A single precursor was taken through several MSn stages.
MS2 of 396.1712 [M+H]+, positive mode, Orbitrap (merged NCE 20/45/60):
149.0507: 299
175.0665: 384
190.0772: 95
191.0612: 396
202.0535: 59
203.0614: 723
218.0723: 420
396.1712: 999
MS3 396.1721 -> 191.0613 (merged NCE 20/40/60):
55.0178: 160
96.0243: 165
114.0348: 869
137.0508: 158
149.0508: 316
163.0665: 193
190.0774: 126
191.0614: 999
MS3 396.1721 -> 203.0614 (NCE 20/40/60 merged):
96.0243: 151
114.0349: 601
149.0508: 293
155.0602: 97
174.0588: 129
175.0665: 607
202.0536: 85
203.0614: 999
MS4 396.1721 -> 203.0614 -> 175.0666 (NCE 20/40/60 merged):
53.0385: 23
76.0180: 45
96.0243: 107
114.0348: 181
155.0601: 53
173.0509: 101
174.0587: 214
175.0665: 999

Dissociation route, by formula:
C22H23FN3O3+ -(C12H15NO2)-> C10H8FN2O+
C22H23FN3O3+ -(C11H15NO2)-> C11H8FN2O+ -(CO)-> C10H8FN2+
- So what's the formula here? C22H22FN3O3
- Canonical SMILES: CC(C)c1ccc(OCC(=O)N2CCc3nc4ccc(F)cn4c(=O)c3C2)cc1
